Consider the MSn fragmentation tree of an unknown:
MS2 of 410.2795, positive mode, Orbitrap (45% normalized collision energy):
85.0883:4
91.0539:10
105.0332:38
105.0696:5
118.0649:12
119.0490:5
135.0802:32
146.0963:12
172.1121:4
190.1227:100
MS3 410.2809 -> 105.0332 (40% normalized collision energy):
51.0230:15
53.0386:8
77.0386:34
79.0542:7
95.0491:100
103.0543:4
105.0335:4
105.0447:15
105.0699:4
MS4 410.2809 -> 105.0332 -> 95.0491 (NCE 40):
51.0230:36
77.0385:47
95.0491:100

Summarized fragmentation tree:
C25H36N3O2+ -(C18H31N3O)-> C7H5O+
1. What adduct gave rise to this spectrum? [M+H]+
2. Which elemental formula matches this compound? C25H35N3O2
3. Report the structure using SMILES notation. CCN(CC)Cc1ccc(C(=O)N(CCc2ccccc2OC)C2CCNC2)cc1
